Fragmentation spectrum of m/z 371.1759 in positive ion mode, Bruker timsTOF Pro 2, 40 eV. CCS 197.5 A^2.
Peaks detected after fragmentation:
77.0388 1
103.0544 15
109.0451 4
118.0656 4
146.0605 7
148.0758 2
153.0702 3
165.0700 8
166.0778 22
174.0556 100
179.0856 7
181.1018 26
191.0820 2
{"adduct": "[M+H]+", "formula": "C24H22N2O2", "smiles": "O=C1CCc2cc(C(=O)NCC(c3ccccc3)c3ccccc3)ccc2N1", "name": "N-(2,2-diphenylethyl)-2-oxo-1,2,3,4-tetrahydroquinoline-6-carboxamide"}
